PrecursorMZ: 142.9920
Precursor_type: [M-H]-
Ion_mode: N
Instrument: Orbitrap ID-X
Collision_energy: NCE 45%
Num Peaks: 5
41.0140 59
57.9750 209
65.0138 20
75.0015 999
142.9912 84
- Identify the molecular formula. C4H4N2O2S
- Proposed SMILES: O=C1CC(=O)NC(S)=N1
- What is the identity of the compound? 2-THIOBARBITURIC ACID
